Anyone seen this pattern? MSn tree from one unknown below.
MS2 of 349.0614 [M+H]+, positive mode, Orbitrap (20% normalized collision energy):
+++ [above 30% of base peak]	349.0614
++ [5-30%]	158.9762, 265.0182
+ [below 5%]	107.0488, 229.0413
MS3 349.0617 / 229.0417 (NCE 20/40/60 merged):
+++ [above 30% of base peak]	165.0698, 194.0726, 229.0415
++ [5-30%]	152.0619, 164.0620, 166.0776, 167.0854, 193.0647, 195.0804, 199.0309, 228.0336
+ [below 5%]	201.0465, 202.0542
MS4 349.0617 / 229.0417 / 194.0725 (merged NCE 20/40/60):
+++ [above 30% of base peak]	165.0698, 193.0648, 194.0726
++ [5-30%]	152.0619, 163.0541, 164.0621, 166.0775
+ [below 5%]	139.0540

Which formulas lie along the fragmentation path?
C16H15Cl2N4O+, minus C2H5ClN4 gives C14H10ClO+, minus Cl gives C14H10O+
formula	C16H14Cl2N4O
smiles	Clc1ccc(COc2cccc(CNc3ncn[nH]3)c2)c(Cl)c1
